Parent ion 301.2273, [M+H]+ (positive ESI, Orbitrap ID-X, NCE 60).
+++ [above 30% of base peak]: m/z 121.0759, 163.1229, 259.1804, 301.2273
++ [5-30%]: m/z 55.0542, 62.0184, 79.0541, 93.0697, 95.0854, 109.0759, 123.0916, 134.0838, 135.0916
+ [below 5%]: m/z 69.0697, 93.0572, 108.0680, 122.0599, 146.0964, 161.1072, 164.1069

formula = C19H28N2O
groups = amide, aniline nitrogen, benzene ring, pyrrolidine
smiles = O=C(CCC1CCCCC1)Nc1cccc(N2CCCC2)c1
